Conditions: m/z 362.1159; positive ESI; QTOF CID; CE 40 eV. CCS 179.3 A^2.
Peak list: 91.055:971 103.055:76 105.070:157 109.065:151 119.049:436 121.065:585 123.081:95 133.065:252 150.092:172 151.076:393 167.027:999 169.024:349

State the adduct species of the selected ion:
[M+H]+
Provide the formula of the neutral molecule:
C19H20ClNO4
Which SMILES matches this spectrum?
COc1ccccc1C(CO)NC(=O)Cc1cc(Cl)cc2c1OCC2
